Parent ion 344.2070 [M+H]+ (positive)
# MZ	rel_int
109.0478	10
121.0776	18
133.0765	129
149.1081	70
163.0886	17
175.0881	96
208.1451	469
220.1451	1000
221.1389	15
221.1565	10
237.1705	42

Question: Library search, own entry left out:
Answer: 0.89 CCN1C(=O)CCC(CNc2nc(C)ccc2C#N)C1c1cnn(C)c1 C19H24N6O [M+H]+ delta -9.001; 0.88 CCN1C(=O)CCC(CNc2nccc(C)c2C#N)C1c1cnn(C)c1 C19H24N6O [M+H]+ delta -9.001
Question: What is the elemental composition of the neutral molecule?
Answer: C18H25N5O2
Question: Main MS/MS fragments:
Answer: 220.1451 C12H18N3O+; 208.1451 C11H18N3O+; 133.0765 C8H9N2+
Question: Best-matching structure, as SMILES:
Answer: CCN1C(=O)CCC(CNC(=O)c2[nH]ccc2C)C1c1cnn(C)c1
Question: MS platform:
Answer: Bruker timsTOF Pro 2
Question: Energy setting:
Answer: 20 eV
Question: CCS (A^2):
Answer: 267.8
